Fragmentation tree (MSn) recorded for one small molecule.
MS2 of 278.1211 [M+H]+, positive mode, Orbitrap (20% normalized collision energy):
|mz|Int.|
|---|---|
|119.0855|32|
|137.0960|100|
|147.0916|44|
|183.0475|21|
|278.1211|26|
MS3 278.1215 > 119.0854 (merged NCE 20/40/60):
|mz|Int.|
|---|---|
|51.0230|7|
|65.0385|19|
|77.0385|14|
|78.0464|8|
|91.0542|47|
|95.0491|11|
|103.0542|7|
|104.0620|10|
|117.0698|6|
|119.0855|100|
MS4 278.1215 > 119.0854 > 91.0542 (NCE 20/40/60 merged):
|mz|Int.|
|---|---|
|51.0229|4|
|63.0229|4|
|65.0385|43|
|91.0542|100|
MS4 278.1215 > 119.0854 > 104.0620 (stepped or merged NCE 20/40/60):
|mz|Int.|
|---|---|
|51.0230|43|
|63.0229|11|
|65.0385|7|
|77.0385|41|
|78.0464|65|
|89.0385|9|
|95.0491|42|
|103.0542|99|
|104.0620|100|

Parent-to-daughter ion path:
C15H20NO2S+ -(C6H9NO2S)-> C9H11+ -(C2H4)-> C7H7+
C15H20NO2S+ -(C6H9NO2S)-> C9H11+ -(CH3)-> C8H8+
Formula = C15H19NO2S
Smiles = Cc1cc(C)c(S(=O)(=O)n2cc(C)cc2C)c(C)c1
